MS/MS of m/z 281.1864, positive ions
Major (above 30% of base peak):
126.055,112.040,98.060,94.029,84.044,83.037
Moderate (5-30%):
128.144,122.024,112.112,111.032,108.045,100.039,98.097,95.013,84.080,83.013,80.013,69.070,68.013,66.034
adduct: [M+H]+
formula: C15H24N2O3
precursor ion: C15H25N2O3+
smiles: CCC1CCCN(C(=O)CCc2cc(OC)no2)CC1
name: 1-(4-ethylazepan-1-yl)-3-(3-methoxy-1,2-oxazol-5-yl)propan-1-one
instrument: Bruker timsTOF Pro 2
collision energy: 60 eV
ccs: 168.1
